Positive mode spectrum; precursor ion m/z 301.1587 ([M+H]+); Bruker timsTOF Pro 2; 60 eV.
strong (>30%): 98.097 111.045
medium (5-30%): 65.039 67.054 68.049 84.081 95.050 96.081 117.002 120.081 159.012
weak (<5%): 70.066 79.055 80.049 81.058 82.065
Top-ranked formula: C14H24N2O3S. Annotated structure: CCNCC1CCN(S(=O)(=O)c2cc(C)oc2C)CC1.
